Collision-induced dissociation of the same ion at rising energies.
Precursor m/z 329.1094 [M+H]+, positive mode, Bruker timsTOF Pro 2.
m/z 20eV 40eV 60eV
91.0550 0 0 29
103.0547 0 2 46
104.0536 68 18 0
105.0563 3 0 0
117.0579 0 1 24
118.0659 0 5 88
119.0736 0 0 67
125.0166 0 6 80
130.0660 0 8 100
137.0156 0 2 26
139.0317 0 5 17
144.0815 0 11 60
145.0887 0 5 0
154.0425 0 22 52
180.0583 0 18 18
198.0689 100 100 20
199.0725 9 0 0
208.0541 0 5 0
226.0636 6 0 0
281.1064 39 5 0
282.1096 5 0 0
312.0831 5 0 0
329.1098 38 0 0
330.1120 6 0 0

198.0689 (C10H13ClNO+) is most intense at low collision energy but is overtaken by 130.0660 (C9H8N+) at high collision energy.
- What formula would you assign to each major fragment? 281.1064 C14H18ClN2O2+, 198.0689 C10H13ClNO+, 180.0583 C10H11ClN+, 154.0425 C8H9ClN+, 144.0815 C10H10N+, 139.0317 C6H7N2S+, 137.0156 C8H6Cl+, 130.0660 C9H8N+
- Proposed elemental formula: C15H21ClN2O2S
- Which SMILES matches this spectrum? CSCCC(N)C(=O)N1CCOC(c2ccccc2Cl)C1
- Exam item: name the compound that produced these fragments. 2-amino-1-[2-(2-chlorophenyl)morpholin-4-yl]-4-(methylsulfanyl)butan-1-one
